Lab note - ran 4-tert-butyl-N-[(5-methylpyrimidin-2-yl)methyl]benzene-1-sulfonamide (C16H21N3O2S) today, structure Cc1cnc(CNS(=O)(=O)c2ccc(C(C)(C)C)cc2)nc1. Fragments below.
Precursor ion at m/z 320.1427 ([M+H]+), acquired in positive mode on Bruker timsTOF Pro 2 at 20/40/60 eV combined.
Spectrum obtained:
large: 320.1434 [C16H22N3O2S+] | medium: 105.0704 / 133.1018 [C10H13+] / 91.0548 / 302.1327 [C16H20N3OS+] / 122.0718 [C6H8N3+] / 123.0794 / 107.0608 [C6H7N2+] / 161.1080 / 197.0634 [C10H13O2S+] / 117.0704 [C9H9+] / 95.0609 [C5H7N2+]
CCS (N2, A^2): 183.0
